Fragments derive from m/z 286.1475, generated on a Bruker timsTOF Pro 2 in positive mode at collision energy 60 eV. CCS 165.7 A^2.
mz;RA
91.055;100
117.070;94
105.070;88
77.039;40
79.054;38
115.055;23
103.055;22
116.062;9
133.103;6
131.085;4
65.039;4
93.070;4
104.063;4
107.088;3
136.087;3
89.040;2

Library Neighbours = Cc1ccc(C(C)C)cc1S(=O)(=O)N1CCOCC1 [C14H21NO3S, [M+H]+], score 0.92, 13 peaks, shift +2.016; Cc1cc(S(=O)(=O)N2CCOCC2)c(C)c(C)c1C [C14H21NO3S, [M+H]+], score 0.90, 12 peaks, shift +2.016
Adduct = [M+H]+
Candidate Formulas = C14H23NO3S (+1.3 ppm), C11H21F2NO5 (+5.1 ppm), C11H22ClF2N3O (-6.0 ppm), C10H23NO8 (-7.5 ppm), C12H22F3NOS (+9.8 ppm); 20 CHNOPSFCl formulas within 10 ppm
Formula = C14H23NO3S
Groups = alcohol, sulfonamide, benzene ring
Smiles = CCC(CO)NS(=O)(=O)c1cc(C(C)C)ccc1C
Name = N-(1-hydroxybutan-2-yl)-2-methyl-5-(propan-2-yl)benzene-1-sulfonamide
